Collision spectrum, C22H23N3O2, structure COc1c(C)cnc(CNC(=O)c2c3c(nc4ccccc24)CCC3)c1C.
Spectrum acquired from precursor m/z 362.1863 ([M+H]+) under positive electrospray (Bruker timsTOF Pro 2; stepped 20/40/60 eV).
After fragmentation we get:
# large (above 30% of base peak)
167.0736 [C12H9N+], 168.0813 [C12H10N+], 362.1872 [C22H24N3O2+]
# medium (5-30%)
120.0812 [C8H10N+], 141.0703, 150.0917 [C9H12NO+], 196.0763 [C13H10NO+], 344.1761 [C22H22N3O+]
